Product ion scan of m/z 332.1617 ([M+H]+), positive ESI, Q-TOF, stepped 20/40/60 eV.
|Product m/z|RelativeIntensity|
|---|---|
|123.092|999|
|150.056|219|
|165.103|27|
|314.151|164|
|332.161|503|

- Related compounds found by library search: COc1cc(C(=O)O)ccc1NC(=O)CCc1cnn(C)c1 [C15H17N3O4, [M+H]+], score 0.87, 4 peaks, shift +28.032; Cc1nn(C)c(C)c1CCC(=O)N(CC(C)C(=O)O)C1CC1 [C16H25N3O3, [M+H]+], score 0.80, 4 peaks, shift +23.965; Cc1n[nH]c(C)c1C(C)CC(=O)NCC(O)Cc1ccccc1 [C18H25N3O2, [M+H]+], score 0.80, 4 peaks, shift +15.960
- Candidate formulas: C12H24F3N3O2S (+0.9 ppm), C10H27ClN5O3P (+1.3 ppm), C9H23ClFN7O3 (+2.8 ppm), C17H21N3O4 (+3.7 ppm); 44 CHNOPSFCl formulas within 10 ppm
- Which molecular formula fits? C17H21N3O4
- Any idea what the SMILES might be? COc1cc(NC(=O)CCc2c(C)nn(C)c2C)ccc1C(=O)O
